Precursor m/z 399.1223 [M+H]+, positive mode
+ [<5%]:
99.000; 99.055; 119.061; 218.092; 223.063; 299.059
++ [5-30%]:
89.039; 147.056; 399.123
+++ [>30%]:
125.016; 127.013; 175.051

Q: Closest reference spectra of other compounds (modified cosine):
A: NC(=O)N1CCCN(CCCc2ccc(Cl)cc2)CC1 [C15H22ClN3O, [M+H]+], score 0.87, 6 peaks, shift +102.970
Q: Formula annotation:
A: C20H19ClN4O3
Q: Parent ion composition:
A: C20H20ClN4O3+
Q: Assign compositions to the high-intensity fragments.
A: 175.051 C9H7N2O2+; 147.056 C8H7N2O+; 125.016 C7H6Cl+; 119.061 C7H7N2+; 89.039 C7H5+
Q: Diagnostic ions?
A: 125.016 = chlorobenzyl
Q: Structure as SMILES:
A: Cn1c(=O)[nH]c2ccc(C(=O)N3CCN(Cc4ccc(Cl)cc4)C(=O)C3)cc21
Q: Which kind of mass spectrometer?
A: Bruker timsTOF Pro 2
Q: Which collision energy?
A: 20/40/60 eV combined
Q: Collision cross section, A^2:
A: 199.3
